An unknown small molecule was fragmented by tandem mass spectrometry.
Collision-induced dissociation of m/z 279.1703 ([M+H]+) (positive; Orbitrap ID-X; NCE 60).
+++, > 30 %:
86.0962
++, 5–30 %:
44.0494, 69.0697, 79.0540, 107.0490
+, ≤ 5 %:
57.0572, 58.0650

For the [M+H]+ case the neutral comes to 279.1703 - 1.0073 = 278.1630 Da.
Exam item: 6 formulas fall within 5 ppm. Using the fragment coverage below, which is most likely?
C15H22N2O3 -0.1 ppm, 100%
C13H24F2N2S +0.7 ppm, 92%
C8H22N8OS -2.5 ppm, 92%
The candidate C15H22N2O3 wins on explained fragment intensity; error -0.1 ppm, RDBE 6.
Explained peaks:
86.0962 C5H12N+, loss of C10H11NO3
79.0540 C6H7+, loss of C9H16N2O3
69.0697 C5H9+, loss of C10H14N2O3
44.0494 C2H6N+, loss of C13H17NO3
Pieces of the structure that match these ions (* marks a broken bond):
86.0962 *C(N)(CC)CC
79.0540 *c1ccccc1
69.0697 *C(*)(CC)CC
Candidate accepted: CCC(N)(CC)C(=O)NC(CC(=O)O)c1ccccc1, C15H22N2O3.
